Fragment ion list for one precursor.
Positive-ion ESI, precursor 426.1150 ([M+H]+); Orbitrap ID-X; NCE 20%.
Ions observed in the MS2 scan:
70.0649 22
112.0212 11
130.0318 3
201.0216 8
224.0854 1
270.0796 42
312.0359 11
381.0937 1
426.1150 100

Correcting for [M+H]+, the parent compound comes out at 426.1150 - 1.0073 = 425.1077 Da.
Formula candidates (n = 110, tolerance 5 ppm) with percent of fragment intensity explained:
C21H20ClN5OS 0.0 ppm, 100%
C18H23N3O5S2 -0.4 ppm, 100%
C20H20N5O2PS +0.4 ppm, 100%
C16H17F2N7O3S -1.0 ppm, 100%
Equal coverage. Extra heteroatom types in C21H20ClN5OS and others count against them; C18H23N3O5S2 stands (-0.4 ppm, RDBE 9).
So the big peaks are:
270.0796 C12H16NO4S+, loss of C6H8N2OS
201.0216 C8H9O4S+, loss of C10H15N3OS
112.0212 C5H6NS+, loss of C13H18N2O5S
70.0649 C4H8N+, loss of C14H16N2O5S2; pyrrolinium (proline/pyrrolidine immonium)
Here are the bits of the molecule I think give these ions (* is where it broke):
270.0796 *C1CCCN1S(=O)(=O)c1ccc(OC)c(OC)c1
201.0216 *S(=O)(=O)c1ccc(OC)c(OC)c1
112.0212 *Cc1csc(C)n1
70.0649 *C1CCCN1*
Compound: 1-[(3,4-DIMETHOXYPHENYL)SULFONYL]-N-[(2-METHYL-1,3-THIAZOL-4-YL)METHYL]PROLINAMIDE. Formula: C18H23N3O5S2. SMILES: COc1ccc(S(=O)(=O)N2CCCC2C(=O)NCc2csc(C)n2)cc1OC.
